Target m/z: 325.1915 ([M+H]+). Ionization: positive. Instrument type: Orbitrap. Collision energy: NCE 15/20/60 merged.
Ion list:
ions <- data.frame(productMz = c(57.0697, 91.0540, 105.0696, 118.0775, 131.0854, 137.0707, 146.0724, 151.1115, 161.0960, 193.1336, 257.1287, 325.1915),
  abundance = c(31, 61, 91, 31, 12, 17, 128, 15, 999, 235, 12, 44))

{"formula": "C20H24N2O2", "groups": "amide; benzene ring", "smiles": "CC(C)(C)c1ccc(C(=O)NNC(=O)CCc2ccccc2)cc1", "name": "4-tert-butyl-N'-(3-phenylpropanoyl)benzohydrazide"}
